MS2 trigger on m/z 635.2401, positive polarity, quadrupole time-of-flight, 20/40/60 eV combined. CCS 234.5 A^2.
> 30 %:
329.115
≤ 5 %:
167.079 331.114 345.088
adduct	[2M+Na]+
formula	C12H22N2O5S
smiles	C1(C)CC1(COC)S(=O)(=O)N1CCOC(C(=O)NC)C1
